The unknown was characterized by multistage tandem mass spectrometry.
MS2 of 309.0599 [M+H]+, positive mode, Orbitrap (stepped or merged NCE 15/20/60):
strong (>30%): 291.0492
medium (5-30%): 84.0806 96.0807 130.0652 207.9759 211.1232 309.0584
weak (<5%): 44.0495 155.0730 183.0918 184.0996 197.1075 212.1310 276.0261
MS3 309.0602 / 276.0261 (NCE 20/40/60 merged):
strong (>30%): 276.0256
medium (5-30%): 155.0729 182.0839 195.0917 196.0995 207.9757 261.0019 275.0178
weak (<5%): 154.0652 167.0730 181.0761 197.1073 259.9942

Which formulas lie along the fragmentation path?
C14H18BrN2O+, minus CH5O gives C13H13BrN2+
Give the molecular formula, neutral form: C14H17BrN2O
Molecular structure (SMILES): CN1CCCC1C(O)c1c[nH]c2ccc(Br)cc12
Name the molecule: (S)-(5-bromo-1H-indol-3-yl)((R)-1-methylpyrrolidin-2-yl)methanol
